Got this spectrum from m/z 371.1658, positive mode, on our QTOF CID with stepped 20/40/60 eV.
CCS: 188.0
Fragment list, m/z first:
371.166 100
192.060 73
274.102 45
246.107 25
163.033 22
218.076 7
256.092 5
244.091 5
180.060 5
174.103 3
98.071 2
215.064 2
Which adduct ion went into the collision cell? [M+H]+. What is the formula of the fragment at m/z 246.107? C13H16N3S+. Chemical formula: C18H22N6OS. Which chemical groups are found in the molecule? amide, aniline nitrogen, piperidine, thiophene, pyrazole, pyrimidine. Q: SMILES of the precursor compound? c1(C)sc2ncnc(N3CCC(C(=O)Nc4ccn(C)n4)CC3)c2c1C.
